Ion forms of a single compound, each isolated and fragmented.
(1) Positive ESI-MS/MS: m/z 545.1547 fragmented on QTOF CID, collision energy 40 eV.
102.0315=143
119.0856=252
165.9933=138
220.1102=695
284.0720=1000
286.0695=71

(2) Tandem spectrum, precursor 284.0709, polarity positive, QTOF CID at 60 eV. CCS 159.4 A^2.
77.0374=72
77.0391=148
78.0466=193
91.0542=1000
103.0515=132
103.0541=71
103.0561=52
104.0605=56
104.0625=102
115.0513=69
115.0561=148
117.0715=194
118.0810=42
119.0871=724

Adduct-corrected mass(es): 261.0827 from 545.1547 as [2M+Na]+, 261.0817 from 284.0709 as [M+Na]+.
FORMULA: C14H15NO2S
FRAGMENTS: from the [M+Na]+ precursor, 119.0871 C9H11+; 117.0715 C9H9+; 104.0625 C8H8+; 91.0542 C7H7+; 77.0391 C6H5+
SMILES: Cc1ccc(CS(=O)(=O)c2ccccn2)cc1C
